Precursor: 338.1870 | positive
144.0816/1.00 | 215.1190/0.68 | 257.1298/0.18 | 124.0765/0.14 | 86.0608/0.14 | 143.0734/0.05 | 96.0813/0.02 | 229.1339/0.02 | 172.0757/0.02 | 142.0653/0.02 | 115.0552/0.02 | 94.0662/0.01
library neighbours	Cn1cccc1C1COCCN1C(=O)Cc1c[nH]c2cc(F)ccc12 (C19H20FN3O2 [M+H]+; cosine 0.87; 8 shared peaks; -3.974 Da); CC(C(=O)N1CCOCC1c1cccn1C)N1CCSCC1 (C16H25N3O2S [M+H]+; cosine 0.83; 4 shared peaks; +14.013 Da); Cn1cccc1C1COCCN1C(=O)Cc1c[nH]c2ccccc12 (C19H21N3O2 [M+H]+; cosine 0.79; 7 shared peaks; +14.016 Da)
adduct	[M+H]+
formula	C20H23N3O2
precursor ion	C20H24N3O2+
fragments	257.1298 C15H17N2O2+, 215.1190 C13H15N2O+, 144.0816 C10H10N+, 124.0765 C7H10NO+, 86.0608 C4H8NO+
smiles	N1(C(=O)Cc2c[nH]c3c(C)cccc23)CCOCC1c1cccn1C
instrument	Bruker timsTOF Pro 2
collision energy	stepped 20/40/60 eV
ccs	171.8
